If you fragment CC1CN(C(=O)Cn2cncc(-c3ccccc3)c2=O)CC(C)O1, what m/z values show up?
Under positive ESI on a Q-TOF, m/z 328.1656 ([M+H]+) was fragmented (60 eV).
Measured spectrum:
70.0661	109
91.0550	999
103.0549	290
110.0972	133
117.0578	260
118.0658	537
128.1077	368
130.0658	285
Ion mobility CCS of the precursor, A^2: 186.9
